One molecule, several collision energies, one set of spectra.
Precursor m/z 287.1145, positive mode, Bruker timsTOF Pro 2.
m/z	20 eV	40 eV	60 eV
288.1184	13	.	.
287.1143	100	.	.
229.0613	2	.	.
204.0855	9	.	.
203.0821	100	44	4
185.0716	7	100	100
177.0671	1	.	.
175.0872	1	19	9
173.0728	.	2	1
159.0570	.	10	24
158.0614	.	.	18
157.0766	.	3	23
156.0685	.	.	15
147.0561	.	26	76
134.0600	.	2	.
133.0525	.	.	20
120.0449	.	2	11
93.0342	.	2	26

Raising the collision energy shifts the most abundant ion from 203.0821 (C11H11N2O2+) to 185.0716 (C11H9N2O+).
1. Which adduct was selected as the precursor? [M+K]+
2. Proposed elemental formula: C14H20N2O2
3. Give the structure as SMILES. COc1cccc(CCNC(=O)C2(N)CCC2)c1
